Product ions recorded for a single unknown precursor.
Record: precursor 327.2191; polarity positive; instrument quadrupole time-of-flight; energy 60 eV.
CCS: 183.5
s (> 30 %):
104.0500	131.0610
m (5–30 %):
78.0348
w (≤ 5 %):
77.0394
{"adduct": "[M+H]+", "formula": "C19H26N4O", "smiles": "O=C(C1CCC(NCc2cnn3ccccc23)C1)N1CCCCC1", "name": "(1S,3R)-3-(piperidine-1-carbonyl)-N-({pyrazolo[1,5-a]pyridin-3-yl}methyl)cyclopentan-1-amine"}
